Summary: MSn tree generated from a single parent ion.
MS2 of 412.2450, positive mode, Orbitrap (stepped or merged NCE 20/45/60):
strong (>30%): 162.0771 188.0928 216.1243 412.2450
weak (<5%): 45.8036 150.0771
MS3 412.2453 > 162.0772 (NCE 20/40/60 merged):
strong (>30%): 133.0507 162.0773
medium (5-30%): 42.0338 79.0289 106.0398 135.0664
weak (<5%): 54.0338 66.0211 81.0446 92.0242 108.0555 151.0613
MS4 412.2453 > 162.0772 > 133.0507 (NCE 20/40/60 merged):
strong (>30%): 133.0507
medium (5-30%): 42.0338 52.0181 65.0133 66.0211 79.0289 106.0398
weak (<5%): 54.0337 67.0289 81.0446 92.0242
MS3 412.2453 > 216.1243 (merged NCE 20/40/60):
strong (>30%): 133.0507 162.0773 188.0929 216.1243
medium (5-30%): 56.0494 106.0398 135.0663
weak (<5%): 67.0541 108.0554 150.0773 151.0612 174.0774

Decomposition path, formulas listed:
C21H30N7O2+ -(C14H22N2O2)-> C7H8N5+ -(CH3N)-> C6H5N4+
C21H30N7O2+ -(C10H16N2O2)-> C11H14N5+
State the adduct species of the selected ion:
[M+H]+
Which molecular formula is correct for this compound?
C21H29N7O2
Structure, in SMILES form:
CC(=O)N1CCN(CC#CCOC2CCN(c3ncnc4c3ncn4C)CC2)CC1
